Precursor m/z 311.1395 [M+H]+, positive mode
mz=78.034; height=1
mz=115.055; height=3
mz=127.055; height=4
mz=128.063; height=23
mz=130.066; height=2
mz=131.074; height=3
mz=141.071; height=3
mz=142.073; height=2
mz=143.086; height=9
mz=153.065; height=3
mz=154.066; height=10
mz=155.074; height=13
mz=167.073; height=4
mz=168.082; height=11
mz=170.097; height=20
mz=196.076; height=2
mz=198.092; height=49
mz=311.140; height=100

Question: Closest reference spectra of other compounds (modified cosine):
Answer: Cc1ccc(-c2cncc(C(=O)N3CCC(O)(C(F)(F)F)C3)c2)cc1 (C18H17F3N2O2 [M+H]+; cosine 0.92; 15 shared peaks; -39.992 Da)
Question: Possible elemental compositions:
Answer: C18H18N2O3 (+1.6 ppm), C12H24Cl2N4O (-1.6 ppm), C10H19F5N2O3 (+2.1 ppm), C18H18F4 (-7.2 ppm), C11H23N2O6P (+9.2 ppm); 39 CHNOPSFCl formulas within 10 ppm
Question: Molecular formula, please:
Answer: C18H18N2O3
Question: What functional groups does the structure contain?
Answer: carboxylic acid, amide, benzene ring, pyridine, pyrrolidine
Question: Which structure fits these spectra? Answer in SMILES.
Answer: Cc1ccc(-c2cncc(C(=O)N3CCC(C(=O)O)C3)c2)cc1
Question: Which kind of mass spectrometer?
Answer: Bruker timsTOF Pro 2
Question: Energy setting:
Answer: 20/40/60 eV combined
Question: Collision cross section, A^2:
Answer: 179.9
